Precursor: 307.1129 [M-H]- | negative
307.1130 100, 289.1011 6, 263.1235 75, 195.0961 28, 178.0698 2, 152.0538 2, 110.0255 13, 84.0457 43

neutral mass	308.1195
candidate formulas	C15H20N2O3S (+2.3 ppm), C18H16F4 (+4.4 ppm), C8H20F3N4O3P (-7.6 ppm); 40 CHNOPSFCl formulas within 10 ppm
formula	C15H20N2O3S
precursor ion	C15H19N2O3S-
fragments	263.1235 C14H19N2OS-; 195.0961 C10H15N2S-; 84.0457 C4H6NO-
neutral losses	CO2 (carbon dioxide) to 263.1235
groups	carboxylic acid, amide, thiazole
smiles	O=C(O)C1CC1C(=O)NCCCc1nc2c(s1)CCCC2
instrument	Bruker timsTOF Pro 2
collision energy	stepped 20/40/60 eV
ccs	178.9
